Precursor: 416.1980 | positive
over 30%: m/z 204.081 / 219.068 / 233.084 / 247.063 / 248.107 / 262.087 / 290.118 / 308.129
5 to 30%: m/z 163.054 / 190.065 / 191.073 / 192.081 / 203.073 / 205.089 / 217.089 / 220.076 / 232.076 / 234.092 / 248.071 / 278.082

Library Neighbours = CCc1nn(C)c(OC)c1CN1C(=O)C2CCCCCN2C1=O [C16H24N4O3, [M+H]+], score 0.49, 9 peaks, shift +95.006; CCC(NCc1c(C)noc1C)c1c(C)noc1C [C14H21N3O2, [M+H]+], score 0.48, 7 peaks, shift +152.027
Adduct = [M+H]+
Neutral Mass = 415.1896
Formula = C25H25N3O3
Fragments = 308.129 C19H18NO3+; 290.118 C19H16NO2+; 262.087 C17H12NO2+; 248.107 C17H14NO+; 233.084 C16H11NO+
Smiles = CCOc1cc(C(Nc2cc(C)ccn2)c2ccc3cccnc3c2O)ccc1OC
Instrument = Orbitrap ID-X, MSn scans merged into one pseudo-MS2
Collision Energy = merged NCE 20/40/45/60
